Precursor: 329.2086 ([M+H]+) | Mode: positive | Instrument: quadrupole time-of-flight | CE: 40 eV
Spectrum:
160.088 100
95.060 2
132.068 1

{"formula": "C17H24N6O", "name": "1-[1-({1,3-dimethyl-1H-pyrazolo[3,4-b]pyridin-5-yl}methyl)piperidin-3-yl]imidazolidin-2-one", "smiles": "Cc1nn(C)c2ncc(CN3CCCC(N4CCNC4=O)C3)cc12"}
